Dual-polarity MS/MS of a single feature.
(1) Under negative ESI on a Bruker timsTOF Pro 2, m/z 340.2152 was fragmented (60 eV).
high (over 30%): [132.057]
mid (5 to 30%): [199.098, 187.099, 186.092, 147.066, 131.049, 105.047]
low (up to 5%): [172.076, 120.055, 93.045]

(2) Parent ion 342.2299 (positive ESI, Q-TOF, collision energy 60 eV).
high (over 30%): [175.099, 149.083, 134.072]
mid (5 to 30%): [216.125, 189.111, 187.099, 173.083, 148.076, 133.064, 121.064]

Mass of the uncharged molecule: 341.2225 from 340.2152 as [M-H]-, 341.2226 from 342.2299 as [M+H]+.
{"formula": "C19H27N5O", "fragments": "from the [M+H]+ precursor, 216.125 C11H14N5+; 175.099 C9H11N4+; 149.083 C7H9N4+; 148.076 C9H10NO+; 134.072 C7H8N3+", "name": "2-cyclobutyl-2-methyl-1-[3-({2-methylimidazo[1,2-b]pyridazin-6-yl}amino)pyrrolidin-1-yl]propan-1-one", "smiles": "Cc1cn2nc(NC3CCN(C(=O)C(C)(C)C4CCC4)C3)ccc2n1"}
